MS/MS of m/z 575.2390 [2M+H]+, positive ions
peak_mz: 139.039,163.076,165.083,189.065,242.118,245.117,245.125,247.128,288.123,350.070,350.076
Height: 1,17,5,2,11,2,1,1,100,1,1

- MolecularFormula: C16H17NO4
- Deduced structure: Cc1ccc(C(=O)NC(C(=O)O)c2ccc(C)c(C)c2)o1
- Instrument: Bruker timsTOF Pro 2
- Collision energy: 20 eV
- Collision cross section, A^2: 238.8
